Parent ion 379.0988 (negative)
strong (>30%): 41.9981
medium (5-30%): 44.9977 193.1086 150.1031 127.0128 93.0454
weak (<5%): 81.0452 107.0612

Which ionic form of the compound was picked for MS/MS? [M+Cl]-
Possible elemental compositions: C18H21N2O3P (+1.2 ppm), C17H20N4O2S (-3.8 ppm), C15H14F2N8 (-4.5 ppm); 34 CHNOPSFCl formulas within 5 ppm
Formula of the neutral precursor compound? C17H20N4O2S
Tentative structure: CSCCNC(=O)c1cc(-c2ccco2)nc2c1cnn2C(C)C
MS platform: Orbitrap ID-X
Energy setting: NCE 60
